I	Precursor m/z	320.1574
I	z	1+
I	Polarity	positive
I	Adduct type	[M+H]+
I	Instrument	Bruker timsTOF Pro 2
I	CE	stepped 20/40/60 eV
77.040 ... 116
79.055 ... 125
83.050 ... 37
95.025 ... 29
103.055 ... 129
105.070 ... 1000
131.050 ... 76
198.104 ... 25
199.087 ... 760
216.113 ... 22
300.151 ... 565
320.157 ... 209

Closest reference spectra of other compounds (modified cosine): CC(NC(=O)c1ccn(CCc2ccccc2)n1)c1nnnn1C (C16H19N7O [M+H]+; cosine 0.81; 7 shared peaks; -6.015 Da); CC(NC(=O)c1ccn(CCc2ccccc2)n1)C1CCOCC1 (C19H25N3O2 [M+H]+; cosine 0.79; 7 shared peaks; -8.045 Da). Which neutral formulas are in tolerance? C9H21ClF3N7 (+0.7 ppm), C17H19F2N3O (+1.6 ppm), C11H22ClN7O2 (-7.0 ppm), C14H23F2N3OS (-9.0 ppm); 31 CHNOPSFCl formulas within 10 ppm. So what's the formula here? C17H19F2N3O. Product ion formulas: 300.151 C17H19FN3O+; 199.087 C12H11N2O+; 103.055 C8H7+. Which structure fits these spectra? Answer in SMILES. c1(CCn2ccc(C(=O)NCC3(C(F)F)CC3)n2)ccccc1.
